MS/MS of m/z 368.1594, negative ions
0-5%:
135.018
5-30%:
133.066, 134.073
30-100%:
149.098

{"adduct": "[M-H]-", "candidate_formulas": "C18H22F3N3O2 (+0.7 ppm), C11H22F3N9S (-1.1 ppm), C17H27ClF3NO2 (-4.2 ppm); 64 CHNOPSFCl formulas within 10 ppm", "formula": "C18H22F3N3O2", "smiles": "CC(C)(C)c1ccc(OCCNC(=O)Cn2ccc(C(F)(F)F)n2)cc1", "instrument": "Bruker timsTOF Pro 2", "collision_energy": "60 eV", "ccs": "197.8"}
